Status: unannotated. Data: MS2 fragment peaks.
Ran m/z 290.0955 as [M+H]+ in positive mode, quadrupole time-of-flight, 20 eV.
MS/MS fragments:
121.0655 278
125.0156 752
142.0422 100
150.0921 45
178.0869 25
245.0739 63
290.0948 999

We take [M+H]+, so the intact neutral weighs 290.0955 - 1.0073 = 289.0882 Da.
41 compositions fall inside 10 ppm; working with C16H16ClNO2 (+4.4 ppm; RDBE 9).
Candidate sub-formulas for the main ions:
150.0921 C9H12NO+, loss of C7H5ClO
142.0422 C7H9ClN+, loss of C9H8O2
125.0156 C7H6Cl+, loss of C9H11NO2; chlorobenzyl
121.0655 C8H9O+, loss of C8H8ClNO; methoxybenzyl
Fragment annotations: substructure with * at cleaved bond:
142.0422 *NCc1cccc(Cl)c1
125.0156 *Cc1cccc(Cl)c1
121.0655 *Cc1ccc(OC)cc1
ID: COc1ccc(CC(=O)NCc2cccc(Cl)c2)cc1  FORMULA: C16H16ClNO2
